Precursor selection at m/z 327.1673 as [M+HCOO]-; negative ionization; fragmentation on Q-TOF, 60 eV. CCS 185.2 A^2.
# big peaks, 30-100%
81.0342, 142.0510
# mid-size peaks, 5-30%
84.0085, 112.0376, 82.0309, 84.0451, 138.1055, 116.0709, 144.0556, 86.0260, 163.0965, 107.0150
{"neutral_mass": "282.1692", "precursor_ion": "C14H23N4O5-", "fragments": "142.0510 C6H8NO3-; 84.0085 C3H2NO2-; 81.0342 C5H5O-", "formula": "C13H22N4O3", "rdbe": "5", "groups": "alcohol, urea, pyrazole", "smiles": "CC(C)(C)n1cc(NC(=O)NC2(CO)CCOC2)cn1"}
